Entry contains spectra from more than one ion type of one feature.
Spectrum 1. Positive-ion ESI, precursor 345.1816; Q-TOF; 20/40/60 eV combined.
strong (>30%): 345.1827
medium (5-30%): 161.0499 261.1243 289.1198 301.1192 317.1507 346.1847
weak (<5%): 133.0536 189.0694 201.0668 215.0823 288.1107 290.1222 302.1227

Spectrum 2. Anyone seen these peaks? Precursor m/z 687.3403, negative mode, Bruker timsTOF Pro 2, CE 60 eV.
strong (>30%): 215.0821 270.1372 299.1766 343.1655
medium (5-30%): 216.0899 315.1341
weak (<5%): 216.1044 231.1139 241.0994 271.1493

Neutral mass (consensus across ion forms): 344.1743 from 345.1816 as [M+H]+; 344.1738 from 687.3403 as [2M-H]-
{"formula": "C19H24N2O4", "fragments": "from the [M+H]+ precursor, 317.1507 C17H21N2O4+, 301.1192 C16H17N2O4+, 289.1198 C15H17N2O4+, 261.1243 C14H17N2O3+, 201.0668 C11H9N2O2+", "smiles": "c1(N2CCC(C(=O)O)CC2)ccnc2cc(OCC)c(OCC)cc12"}
